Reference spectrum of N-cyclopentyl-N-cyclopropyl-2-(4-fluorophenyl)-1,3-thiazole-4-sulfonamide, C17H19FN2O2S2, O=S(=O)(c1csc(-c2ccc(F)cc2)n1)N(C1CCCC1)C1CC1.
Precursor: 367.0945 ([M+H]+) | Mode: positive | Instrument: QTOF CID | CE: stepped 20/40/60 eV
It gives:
122.0412 <13>
152.0101 <11>
178.0129 <4> <C9H5FNS+>
179.0208 <24>
180.0284 <44> <C9H7FNS+>
225.9799 <3> <C9H5FNOS2+>
243.9907 <19> <C9H7FNO2S2+>
299.0328 <26> <C12H12FN2O2S2+>
367.0961 <100> <C17H20FN2O2S2+>
